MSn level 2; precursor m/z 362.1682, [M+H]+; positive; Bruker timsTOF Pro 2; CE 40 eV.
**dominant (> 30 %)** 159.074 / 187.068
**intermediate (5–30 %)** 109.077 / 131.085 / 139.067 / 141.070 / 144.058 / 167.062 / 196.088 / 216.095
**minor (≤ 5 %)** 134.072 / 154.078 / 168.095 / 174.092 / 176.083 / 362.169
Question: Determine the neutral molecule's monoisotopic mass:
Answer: 361.1602
Question: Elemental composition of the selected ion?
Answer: C19H22F2N3O2+
Question: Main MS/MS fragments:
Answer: 216.095 C9H12F2N3O+; 196.088 C9H11FN3O+; 187.068 C8H9F2N2O+; 159.074 C7H9F2N2+; 109.077 C6H9N2+
Question: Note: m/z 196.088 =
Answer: C9H11FN3O+
Question: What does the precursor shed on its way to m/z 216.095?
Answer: C10H10O
Question: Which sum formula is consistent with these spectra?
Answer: C19H21F2N3O2
Question: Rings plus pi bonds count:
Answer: 10
Question: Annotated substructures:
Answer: amide; phenol; benzene ring; pyrazole
Question: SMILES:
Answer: Cc1nn(C(F)F)c(C)c1CC(=O)N1CC=C(c2ccc(O)cc2)CC1
